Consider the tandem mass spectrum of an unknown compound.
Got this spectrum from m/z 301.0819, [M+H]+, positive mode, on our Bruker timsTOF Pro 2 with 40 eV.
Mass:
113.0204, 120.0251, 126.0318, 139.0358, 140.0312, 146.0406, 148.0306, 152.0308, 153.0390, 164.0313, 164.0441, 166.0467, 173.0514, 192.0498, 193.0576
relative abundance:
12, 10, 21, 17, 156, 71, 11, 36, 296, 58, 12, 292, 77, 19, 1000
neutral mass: 300.0744
precursor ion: C13H15F2N2O2S+
fragments: 193.0576 C10H7F2N2+; 173.0514 C10H6FN2+; 146.0406 C9H5FN+
formula: C13H14F2N2O2S
rdbe: 7
groups: methoxy; benzene ring; pyrazole; aryl fluoride
smiles: Fc1ccc(-n2ccc(CS(=O)CCOC)n2)c(F)c1
